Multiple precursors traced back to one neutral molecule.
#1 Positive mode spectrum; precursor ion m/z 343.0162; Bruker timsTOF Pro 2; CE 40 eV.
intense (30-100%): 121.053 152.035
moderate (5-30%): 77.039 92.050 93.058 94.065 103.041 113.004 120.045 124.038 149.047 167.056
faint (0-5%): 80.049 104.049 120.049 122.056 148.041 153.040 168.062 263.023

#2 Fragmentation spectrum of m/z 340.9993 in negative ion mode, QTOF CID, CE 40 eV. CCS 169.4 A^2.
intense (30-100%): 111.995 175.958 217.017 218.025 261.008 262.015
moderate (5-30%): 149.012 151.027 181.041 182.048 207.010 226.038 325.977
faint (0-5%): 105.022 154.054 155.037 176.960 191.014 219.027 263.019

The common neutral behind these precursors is 342.0089 from 343.0162 as [M+H]+, 342.0066 from 340.9993 as [M-H]-.
1. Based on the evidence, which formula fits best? C13H11ClN2O5S
2. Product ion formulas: from the [M+H]+ precursor, 152.035 C7H6NO3+; 124.038 C6H6NO2+; 120.045 C7H6NO+; 94.065 C6H8N+; 92.050 C6H6N+
3. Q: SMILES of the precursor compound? COc1ccc(C(=O)O)cc1NS(=O)(=O)c1cncc(Cl)c1
